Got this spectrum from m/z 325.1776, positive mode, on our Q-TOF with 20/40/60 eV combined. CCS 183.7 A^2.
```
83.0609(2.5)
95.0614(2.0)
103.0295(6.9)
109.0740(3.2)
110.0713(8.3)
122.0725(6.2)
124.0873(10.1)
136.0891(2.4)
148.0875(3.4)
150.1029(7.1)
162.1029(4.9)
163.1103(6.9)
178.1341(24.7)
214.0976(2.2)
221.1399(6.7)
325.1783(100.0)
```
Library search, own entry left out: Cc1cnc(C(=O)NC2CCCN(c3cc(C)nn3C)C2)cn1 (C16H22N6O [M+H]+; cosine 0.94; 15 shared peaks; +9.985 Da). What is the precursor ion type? [M+H]+. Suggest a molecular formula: C17H20N6O. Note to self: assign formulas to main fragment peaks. 221.1399 C11H17N4O+, 178.1341 C10H16N3+, 162.1029 C9H12N3+, 150.1029 C8H12N3+, 124.0873 C6H10N3+, 122.0725 C6H8N3+, 110.0713 C5H8N3+, 103.0295 C6H3N2+. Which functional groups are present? amide, nitrile, pyridine, piperidine, pyrazole. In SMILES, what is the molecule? Cc1cc(N2CCCC(NC(=O)c3cc(C#N)ccn3)C2)n(C)n1.
